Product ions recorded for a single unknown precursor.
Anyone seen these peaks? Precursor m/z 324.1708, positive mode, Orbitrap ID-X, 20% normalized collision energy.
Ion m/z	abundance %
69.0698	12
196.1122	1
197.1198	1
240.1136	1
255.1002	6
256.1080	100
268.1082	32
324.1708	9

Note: [M+H]+ assumed; M = 324.1708 - 1.0073 = 323.1635 Da.
Q: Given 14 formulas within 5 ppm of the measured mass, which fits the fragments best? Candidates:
C10H23FN7O2P +0.1 ppm, 96%
C19H21N3O2 +0.5 ppm, 100%
C9H19F2N9O2 +1.7 ppm, 96%
Note: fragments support C19H21N3O2 best. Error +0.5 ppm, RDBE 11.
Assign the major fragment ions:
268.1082 C15H14N3O2+, loss of C4H8
256.1080 C14H14N3O2+, loss of C5H8
255.1002 C14H13N3O2+, loss of C5H9
69.0698 C5H9+, loss of C14H13N3O2
Bond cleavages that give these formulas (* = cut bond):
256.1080 *c1[nH]c2ccccc2c1C=C1NC(=O)C(C)NC1=O
255.1002 *c1[nH]c2ccccc2c1C=C1NC(=O)C(C)NC1=O
69.0698 *C(C)(C)C=C
Final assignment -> neoechinulin A, C19H21N3O2, C=CC(C)(C)c1[nH]c2ccccc2c1C=C1NC(=O)C(C)NC1=O
What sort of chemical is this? Carboxylic acids and derivatives / Amino acids, peptides, and analogues
